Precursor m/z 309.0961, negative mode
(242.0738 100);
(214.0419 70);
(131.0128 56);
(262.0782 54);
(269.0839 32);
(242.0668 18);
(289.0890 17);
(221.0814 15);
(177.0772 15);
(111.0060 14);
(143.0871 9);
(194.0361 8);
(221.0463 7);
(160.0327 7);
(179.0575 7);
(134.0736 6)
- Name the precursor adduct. [M-H]-
- What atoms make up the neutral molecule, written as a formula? C14H13F3N4O
- Which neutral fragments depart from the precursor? FH (hydrogen fluoride) to 289.0890
- Annotated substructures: amide, benzene ring, piperidine, aryl fluoride
- Translate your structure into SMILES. O=C(c1ccc(F)c(F)c1F)N1CCCCC1c1nc[nH]n1
- Instrument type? Bruker timsTOF Pro 2
- Which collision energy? 40 eV
- Collision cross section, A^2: 174.5
